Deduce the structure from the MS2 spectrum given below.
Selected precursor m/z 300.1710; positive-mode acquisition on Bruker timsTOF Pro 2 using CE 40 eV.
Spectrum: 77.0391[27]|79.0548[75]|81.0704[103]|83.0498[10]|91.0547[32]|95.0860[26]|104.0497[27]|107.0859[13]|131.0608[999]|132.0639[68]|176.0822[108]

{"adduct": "[M+H]+", "formula": "C17H21N3O2", "smiles": "C=CCC1(NC(=O)CNc2ccc(C#N)cc2)CCOCC1"}
